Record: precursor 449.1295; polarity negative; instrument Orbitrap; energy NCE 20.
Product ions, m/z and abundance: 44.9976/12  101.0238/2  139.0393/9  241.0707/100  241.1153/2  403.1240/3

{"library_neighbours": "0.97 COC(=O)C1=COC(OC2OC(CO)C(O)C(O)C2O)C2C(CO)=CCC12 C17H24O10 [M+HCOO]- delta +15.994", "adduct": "[M+HCOO]-", "formula": "C17H24O11", "class": "Prenol lipids / Terpene glycosides", "np_class": "Terpenoids / Monoterpenoids / Iridoids monoterpenoids", "smiles": "COC(=O)C1=COC(OC2OC(CO)C(O)C(O)C2O)C2C(CO)=CC(O)C12", "name": "Feretoside", "main_family": "Rubiaceae"}
